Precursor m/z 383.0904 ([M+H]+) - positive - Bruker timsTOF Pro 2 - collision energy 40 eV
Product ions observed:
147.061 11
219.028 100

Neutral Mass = 382.0821
Formula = C17H19FN2O3S2
Fragments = 219.028 C12H8FOS+
Smiles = S(C)(=O)(=O)NC1CCN(C(=O)c2cc(C)c(-c3ccc(F)cc3)s2)C1
